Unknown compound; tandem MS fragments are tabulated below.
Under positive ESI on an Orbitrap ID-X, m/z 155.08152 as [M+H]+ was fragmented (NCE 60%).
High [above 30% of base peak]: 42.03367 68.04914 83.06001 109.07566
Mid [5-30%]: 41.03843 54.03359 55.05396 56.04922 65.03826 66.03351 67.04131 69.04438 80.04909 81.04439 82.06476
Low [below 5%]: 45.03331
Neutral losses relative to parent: CH2O2 (formic acid (or H2O + CO)) to 109.07566. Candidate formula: C7H10N2O2. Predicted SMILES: Cc1ccnn1C(C)C(=O)O. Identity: 2-(5-methyl-1H-pyrazol-1-yl)propanoic acid.
